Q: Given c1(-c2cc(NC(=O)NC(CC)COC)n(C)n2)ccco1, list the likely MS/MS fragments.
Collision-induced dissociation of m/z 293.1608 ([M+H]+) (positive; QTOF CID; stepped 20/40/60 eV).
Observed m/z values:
92.0505 -> I=11, 119.0615 -> I=25 <C7H7N2+>, 136.0881 -> I=18 <C7H10N3+>, 149.0595 -> I=7, 162.0674 -> I=16 <C8H8N3O+>, 164.0830 -> I=100 <C8H10N3O+>, 190.0622 -> I=89 <C9H8N3O2+>, 293.1617 -> I=21 <C14H21N4O3+>
Ion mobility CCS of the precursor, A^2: 170.1
